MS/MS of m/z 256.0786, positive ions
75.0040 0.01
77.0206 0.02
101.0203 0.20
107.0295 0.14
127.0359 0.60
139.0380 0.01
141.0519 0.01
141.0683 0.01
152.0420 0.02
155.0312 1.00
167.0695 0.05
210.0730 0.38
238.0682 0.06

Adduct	[M+H]+
Formula	C12H11F2NO3
Smiles	Cc1cc(F)c(C(=O)NC2(C(=O)O)CC2)cc1F
Instrument	Bruker timsTOF Pro 2
Collision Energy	20/40/60 eV combined
Ccs	149.8
